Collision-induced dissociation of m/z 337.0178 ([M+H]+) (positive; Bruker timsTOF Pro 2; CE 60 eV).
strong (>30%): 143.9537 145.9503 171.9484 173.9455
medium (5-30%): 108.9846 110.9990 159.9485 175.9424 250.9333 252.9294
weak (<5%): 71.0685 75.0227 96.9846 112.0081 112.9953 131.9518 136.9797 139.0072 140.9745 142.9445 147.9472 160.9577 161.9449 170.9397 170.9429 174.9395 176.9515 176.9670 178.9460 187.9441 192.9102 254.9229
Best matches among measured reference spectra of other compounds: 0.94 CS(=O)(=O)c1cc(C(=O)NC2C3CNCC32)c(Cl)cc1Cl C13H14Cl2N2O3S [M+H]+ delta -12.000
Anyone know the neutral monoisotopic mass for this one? 336.0102
Best-fit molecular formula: C12H14Cl2N2O3S
Main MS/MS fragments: 250.9333 C8H5Cl2O3S+; 171.9484 C7H2Cl2O+; 110.9990 C6H4Cl+; 108.9846 C6H2Cl+
Calc. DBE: 6
Substructures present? amide; sulfone; primary amine; benzene ring; pyrrolidine; aryl chloride
Tentative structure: CS(=O)(=O)c1cc(C(=O)N2CCC(N)C2)c(Cl)cc1Cl
